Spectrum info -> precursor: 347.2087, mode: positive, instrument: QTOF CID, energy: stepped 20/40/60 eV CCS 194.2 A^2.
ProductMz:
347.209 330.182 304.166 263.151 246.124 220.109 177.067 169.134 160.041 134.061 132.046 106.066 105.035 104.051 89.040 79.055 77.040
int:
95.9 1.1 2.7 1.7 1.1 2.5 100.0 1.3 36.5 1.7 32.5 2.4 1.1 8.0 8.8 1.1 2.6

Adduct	[M+H]+
Formula	C18H26N4O3
Smiles	NC(=O)NCc1ccc(C(=O)N2CCN(C3CCOCC3)CC2)cc1
